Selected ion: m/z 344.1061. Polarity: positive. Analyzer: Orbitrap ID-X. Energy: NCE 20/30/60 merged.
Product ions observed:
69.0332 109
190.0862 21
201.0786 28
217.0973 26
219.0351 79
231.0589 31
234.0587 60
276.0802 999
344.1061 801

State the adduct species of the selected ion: [M+H]+
Identify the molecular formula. C17H17N3O3S
Q: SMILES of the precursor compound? Cc1sc(NC(=O)C2CC2)nc1-c1ccc2c(c1)N(C)C(=O)CO2
